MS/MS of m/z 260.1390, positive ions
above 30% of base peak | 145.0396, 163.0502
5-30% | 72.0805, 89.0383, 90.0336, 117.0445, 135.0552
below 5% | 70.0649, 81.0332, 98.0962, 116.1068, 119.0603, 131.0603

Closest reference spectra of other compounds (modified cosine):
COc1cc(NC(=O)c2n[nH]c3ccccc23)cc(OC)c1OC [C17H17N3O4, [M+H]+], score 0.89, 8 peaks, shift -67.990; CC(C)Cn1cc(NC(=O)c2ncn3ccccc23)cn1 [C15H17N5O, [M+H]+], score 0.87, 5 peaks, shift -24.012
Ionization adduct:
[M+H]+
Neutral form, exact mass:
259.1321
MolecularFormula:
C14H17N3O2
Can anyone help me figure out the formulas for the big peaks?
145.0396 C8H5N2O+, 117.0445 C7H5N2+, 98.0962 C6H12N+, 72.0805 C4H10N+, 70.0649 C4H8N+
Which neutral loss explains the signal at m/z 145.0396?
C6H13NO
Give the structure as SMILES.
CC1CN(C(=O)c2n[nH]c3ccccc23)CCCO1
Instrument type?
Orbitrap ID-X
Energy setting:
60% (normalized)
